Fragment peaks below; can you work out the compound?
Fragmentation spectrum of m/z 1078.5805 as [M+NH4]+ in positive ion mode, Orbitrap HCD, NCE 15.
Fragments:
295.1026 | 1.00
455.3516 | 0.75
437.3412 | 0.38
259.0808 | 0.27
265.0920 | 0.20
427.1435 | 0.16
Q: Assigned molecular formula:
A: C52H84O22
Q: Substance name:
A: Ardisiacrispin A
Q: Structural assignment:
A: CC1(C=O)CCC23COC4(CCC5C6(C)CCC(OC7OCC(OC8OC(CO)C(O)C(O)C8OC8OCC(O)C(O)C8O)C(O)C7OC7OC(CO)C(O)C(O)C7O)C(C)(C)C6CCC5(C)C4(C)CC2O)C3C1
